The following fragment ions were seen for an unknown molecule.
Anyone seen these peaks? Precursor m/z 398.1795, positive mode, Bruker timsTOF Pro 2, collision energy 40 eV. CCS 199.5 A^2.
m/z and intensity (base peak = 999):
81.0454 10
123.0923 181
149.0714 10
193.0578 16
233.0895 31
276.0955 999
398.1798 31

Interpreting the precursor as [M+H]+ gives M = 398.1795 - 1.0073, i.e. 397.1722 Da.
Of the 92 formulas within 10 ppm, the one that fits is C21H21F2N5O (+2.0 ppm, RDBE 13).
Top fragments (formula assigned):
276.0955 C14H12F2N3O+, loss of C7H10N2
233.0895 C13H11F2N2+, loss of C8H11N3O
Fragment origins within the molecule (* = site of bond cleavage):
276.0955 *C(=O)NC1CCc2nc(-c3ccc(F)cc3F)cn2C1
233.0895 *C1CCc2nc(-c3ccc(F)cc3F)cn2C1
Solution: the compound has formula C21H21F2N5O and SMILES O=C(NC1CCc2nc(-c3ccc(F)cc3F)cn2C1)c1ncc2n1CCCC2.
